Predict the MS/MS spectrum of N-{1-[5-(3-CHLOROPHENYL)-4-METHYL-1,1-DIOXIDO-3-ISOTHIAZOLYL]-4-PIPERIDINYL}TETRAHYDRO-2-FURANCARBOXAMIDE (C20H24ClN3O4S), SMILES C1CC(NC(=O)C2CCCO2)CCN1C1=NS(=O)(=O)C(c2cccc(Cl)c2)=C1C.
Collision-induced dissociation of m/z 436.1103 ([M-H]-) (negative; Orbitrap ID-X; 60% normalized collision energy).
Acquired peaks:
41.9983 / 22 CNO-; 63.9622 / 11 O2S-; 64.9700 / 3 HO2S-; 67.0187 / 5 C4H3O-; 72.0089 / 12 C2H2NO2-; 84.0453 / 72 C4H6NO-; 96.0454 / 6 C5H6NO-; 110.0612 / 9 C6H8NO-
113.0608 / 8 C6H9O2-; 114.0560 / 100 C5H8NO2-; 140.0717 / 36 C7H10NO2-; 151.0321 / 7 C9H8Cl-; 168.1034 / 4 C9H14NO2-; 178.0428 / 2 C10H9ClN-; 216.0590 / 3 C13H11ClN-; 241.0549 / 3
255.0006 / 19; 306.0241 / 6
